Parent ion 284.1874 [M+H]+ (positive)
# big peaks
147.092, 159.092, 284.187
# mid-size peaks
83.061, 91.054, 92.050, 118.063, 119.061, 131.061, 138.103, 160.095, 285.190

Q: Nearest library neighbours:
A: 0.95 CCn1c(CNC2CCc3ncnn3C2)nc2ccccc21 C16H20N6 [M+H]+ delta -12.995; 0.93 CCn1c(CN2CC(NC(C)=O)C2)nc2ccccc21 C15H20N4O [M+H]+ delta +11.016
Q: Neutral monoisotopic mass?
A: 283.1797
Q: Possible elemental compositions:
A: C16H21N5 (+1.5 ppm), C12H26FNO5 (+2.2 ppm), C15H26ClN3 (-5.0 ppm), C10H23F2N5O2 (-6.6 ppm), C13H27F2NOS (+7.0 ppm); 12 CHNOPSFCl formulas within 10 ppm
Q: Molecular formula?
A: C16H21N5
Q: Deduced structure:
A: CCn1c(CNCCn2cc(C)cn2)nc2ccccc21
Q: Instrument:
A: Bruker timsTOF Pro 2
Q: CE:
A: 20/40/60 eV combined
Q: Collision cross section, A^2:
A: 166.7
